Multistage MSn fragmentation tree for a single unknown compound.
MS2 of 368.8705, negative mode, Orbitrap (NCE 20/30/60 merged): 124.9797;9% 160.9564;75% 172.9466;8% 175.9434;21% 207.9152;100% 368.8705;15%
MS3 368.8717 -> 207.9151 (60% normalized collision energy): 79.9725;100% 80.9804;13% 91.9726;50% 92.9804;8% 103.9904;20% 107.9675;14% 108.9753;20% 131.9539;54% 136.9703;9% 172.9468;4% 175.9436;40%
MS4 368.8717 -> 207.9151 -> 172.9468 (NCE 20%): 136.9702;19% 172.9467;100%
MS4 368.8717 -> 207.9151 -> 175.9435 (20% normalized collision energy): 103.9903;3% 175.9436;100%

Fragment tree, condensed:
C12H5Cl4O3S- -(C6H3Cl2O)-> C6H2Cl2O2S- -(Cl)-> C6H2ClO2S-
C12H5Cl4O3S- -(C6H3Cl2O)-> C6H2Cl2O2S- -(S)-> C6H2Cl2O2-
ADDUCT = [M-H]-
FORMULA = C12H6Cl4O3S
CLASS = Phenyl sulfoxides
SMILES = [O-][S+](c1cc(Cl)cc(Cl)c1O)c1cc(Cl)cc(Cl)c1O
NAME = Bithionoloxide
